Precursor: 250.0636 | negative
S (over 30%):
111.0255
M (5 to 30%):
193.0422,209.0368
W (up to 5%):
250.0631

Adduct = [M-H]-
Formula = C11H10FN3O3
Fragments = 111.0255 C6H4FO-
Smiles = N(C(=O)COc1ccc(F)cc1)c1nonc1C
Instrument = Bruker timsTOF Pro 2
Collision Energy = 20 eV
Ccs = 152.4
